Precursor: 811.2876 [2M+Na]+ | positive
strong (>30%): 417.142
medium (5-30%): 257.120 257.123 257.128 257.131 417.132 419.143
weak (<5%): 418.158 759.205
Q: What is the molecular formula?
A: C20H21F3N2O3
Q: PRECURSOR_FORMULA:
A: C40H42F6N4NaO6+
Q: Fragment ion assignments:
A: 257.123 C11H17F3N2Na+
Q: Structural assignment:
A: c1ccc(C(=O)O)c(OCCN2CCN(c3cccc(C(F)(F)F)c3)CC2)c1
Q: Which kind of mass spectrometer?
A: Bruker timsTOF Pro 2
Q: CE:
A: 20/40/60 eV combined
Q: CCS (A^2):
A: 263.0
